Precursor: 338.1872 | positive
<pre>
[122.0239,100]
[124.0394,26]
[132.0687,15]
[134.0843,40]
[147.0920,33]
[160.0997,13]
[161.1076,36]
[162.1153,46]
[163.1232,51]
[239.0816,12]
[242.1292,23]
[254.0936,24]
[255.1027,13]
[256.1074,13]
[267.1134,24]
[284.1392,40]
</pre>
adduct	[M+H]+
formula	C20H23N3O2
fragments	284.1392 C16H18N3O2+, 163.1232 C10H15N2+, 162.1153 C10H14N2+, 161.1076 C10H13N2+, 147.0920 C9H11N2+, 134.0843 C8H10N2+, 124.0394 C6H6NO2+, 122.0239 C6H4NO2+
smiles	CCN1CCN(C(=O)c2ccc(OCC3CC3)nc2)c2ccccc21
name	1-[6-(cyclopropylmethoxy)pyridine-3-carbonyl]-4-ethyl-1,2,3,4-tetrahydroquinoxaline
instrument	Bruker timsTOF Pro 2
collision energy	40 eV
ccs	186.4
